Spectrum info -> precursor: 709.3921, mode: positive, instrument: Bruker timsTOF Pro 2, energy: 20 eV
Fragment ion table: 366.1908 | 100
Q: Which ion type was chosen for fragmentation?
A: [2M+Na]+
Q: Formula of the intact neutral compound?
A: C18H25N5O2
Q: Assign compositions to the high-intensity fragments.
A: 366.1908 C18H25N5NaO2+
